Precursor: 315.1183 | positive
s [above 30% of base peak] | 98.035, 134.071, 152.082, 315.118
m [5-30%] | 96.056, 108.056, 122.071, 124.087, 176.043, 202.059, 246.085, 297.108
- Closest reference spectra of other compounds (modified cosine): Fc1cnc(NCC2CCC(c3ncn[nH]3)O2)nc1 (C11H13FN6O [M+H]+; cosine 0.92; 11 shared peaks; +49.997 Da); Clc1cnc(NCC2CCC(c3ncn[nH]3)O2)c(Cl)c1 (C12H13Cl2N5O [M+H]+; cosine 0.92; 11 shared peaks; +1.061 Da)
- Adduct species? [M+H]+
- What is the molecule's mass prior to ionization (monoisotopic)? 314.1103
- Molecular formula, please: C12H13F3N6O
- Parent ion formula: C12H14F3N6O+
- Tentative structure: FC(F)(F)c1ccnc(NCC2CCC(c3ncn[nH]3)O2)n1
- MS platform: Orbitrap ID-X
- CE: 30% (normalized)
